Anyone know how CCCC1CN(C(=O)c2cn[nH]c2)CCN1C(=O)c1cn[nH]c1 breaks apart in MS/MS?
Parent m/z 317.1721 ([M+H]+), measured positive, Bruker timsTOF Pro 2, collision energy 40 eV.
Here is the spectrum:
{"peak_mz": [86.0971, 95.0244, 112.1128, 129.1391, 138.0665, 180.1141, 206.1297, 223.1553],
 "int": [8, 100, 4, 59, 24, 3, 11, 3],
 "ion": ["C5H12N+", "C4H3N2O+", "C7H14N+", "C7H17N2+", "C6H8N3O+", "C9H14N3O+", "C11H16N3O+", "C11H19N4O+"]}
Ion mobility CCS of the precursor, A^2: 177.8
